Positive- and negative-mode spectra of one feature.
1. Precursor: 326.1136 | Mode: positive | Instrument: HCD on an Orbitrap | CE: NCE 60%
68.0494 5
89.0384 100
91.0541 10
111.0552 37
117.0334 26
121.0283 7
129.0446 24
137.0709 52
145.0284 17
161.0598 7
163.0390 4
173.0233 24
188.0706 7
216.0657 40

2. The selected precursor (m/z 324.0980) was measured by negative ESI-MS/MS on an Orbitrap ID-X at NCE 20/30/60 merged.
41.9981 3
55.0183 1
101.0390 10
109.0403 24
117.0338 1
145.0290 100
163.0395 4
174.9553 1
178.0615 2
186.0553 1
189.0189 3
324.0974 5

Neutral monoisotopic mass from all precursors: 325.1063 from 326.1136 as [M+H]+, 325.1053 from 324.0980 as [M-H]-.
Question: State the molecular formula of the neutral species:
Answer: C17H15N3O4
Question: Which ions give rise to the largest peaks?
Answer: from the [M-H]- precursor, 145.0290 C9H5O2-, 109.0403 C5H5N2O-, 101.0390 C8H5-, 41.9981 CNO-
Question: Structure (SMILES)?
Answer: Cc1ccc(=O)n(CCNC(=O)c2cc(=O)c3ccccc3o2)n1
